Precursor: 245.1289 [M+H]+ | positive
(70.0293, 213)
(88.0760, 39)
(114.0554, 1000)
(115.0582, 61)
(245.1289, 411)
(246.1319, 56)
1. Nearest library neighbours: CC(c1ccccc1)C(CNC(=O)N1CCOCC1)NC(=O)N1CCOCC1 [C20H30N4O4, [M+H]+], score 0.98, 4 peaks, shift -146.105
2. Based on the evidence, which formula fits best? C14H16N2O2
3. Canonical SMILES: COc1ccc2c(c1)CCN2C(=O)C(C)(C)C#N
4. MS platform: Bruker timsTOF Pro 2
5. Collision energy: 20/40/60 eV combined
6. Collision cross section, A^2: 154.9
